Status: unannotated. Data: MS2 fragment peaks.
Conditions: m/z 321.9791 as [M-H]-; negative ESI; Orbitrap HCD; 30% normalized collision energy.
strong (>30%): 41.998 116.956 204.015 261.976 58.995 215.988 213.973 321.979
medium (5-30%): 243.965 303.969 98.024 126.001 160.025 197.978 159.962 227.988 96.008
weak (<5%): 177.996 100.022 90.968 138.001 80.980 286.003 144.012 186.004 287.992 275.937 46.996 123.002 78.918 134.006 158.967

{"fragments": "261.976 C9H9ClNO2S2-; 243.965 C9H7ClNOS2-; 215.988 C8H7ClNO2S-; 213.973 C8H5ClNO2S-; 204.015 C7H10NO2S2-; 116.956 C4H2ClS-; 58.995 C2H3S-; 41.998 CNO-", "formula": "C11H14ClNO2S3", "rdbe": "5", "groups": "amide; alcohol; thioether; thiophene; aryl chloride", "smiles": "O=C(NCC1(O)CSCCSC1)c1ccc(Cl)s1"}
